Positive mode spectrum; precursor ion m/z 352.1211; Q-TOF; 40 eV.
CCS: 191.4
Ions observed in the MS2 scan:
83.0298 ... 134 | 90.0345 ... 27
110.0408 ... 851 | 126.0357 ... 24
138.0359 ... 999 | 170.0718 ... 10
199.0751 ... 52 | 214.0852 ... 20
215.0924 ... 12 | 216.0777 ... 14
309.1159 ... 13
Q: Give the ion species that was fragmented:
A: [M+H]+
Q: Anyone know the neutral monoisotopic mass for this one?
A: 351.1132
Q: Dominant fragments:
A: 110.0408 C6H5FN+
Q: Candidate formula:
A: C18H14FN5O2
Q: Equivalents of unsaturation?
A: 14
Q: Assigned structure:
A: Cc1cnc(F)cc1-c1nc(-c2cccc(-n3c(C)c[nH]c3=O)c2)no1
Q: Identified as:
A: 1-{3-[5-(2-fluoro-5-methylpyridin-4-yl)-1,2,4-oxadiazol-3-yl]phenyl}-5-methyl-2,3-dihydro-1H-imidazol-2-one
